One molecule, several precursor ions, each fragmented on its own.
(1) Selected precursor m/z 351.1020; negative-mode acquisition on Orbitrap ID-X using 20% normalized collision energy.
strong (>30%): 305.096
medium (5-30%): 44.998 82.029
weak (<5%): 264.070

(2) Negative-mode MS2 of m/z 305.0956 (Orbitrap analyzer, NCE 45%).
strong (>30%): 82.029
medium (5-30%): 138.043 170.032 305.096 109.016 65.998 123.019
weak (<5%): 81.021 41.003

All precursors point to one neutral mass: 306.1038 from 351.1020 as [M+HCOO]-, 306.1029 from 305.0956 as [M-H]-.
Q: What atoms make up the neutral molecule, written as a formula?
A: C15H18N2O3S
Q: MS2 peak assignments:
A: from the [M-H]- precursor, 138.043 C6H6N2O2-; 123.019 C5H3N2O2-; 109.016 C5H3NO2-; 82.029 C4H4NO-; 65.998 C3NO-
Q: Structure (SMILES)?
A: Cc1oncc1C(=O)NCC1(c2cccs2)CCOCC1
